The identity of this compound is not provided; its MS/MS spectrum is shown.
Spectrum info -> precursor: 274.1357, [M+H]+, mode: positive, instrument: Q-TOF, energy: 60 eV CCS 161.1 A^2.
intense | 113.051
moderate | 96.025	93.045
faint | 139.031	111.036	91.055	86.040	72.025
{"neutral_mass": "273.1277", "precursor_ion": "C15H17FN3O+", "fragments": "113.051 C5H6FN2+, 96.025 C5H3FN+", "formula": "C15H16FN3O", "rdbe": "9", "groups": "urea, benzene ring, pyridine, aryl fluoride", "name": "3-(3-fluoropyridin-4-yl)-1-(3-phenylpropyl)urea", "smiles": "O=C(NCCCc1ccccc1)Nc1ccncc1F"}
